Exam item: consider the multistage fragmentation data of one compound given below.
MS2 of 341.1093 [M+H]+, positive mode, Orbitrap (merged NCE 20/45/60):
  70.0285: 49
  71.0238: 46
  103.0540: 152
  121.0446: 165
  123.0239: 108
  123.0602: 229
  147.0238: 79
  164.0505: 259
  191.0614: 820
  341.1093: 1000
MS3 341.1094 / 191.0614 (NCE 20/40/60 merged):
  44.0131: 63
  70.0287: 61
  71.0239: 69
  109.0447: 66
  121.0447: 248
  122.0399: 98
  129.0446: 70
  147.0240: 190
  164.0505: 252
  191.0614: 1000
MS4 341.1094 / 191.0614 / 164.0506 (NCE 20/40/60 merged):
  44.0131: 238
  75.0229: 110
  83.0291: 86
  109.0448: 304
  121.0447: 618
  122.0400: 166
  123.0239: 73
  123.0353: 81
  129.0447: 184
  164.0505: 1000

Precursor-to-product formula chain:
C19H15F2N2O2+, minus C9H7FO gives C10H8FN2O+, minus CHN gives C9H7FNO+
- Proposed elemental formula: C19H14F2N2O2
- What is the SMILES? c1(=O)cc(-c2ccc(F)cc2)ncn1C(C)C(=O)c1ccc(F)cc1
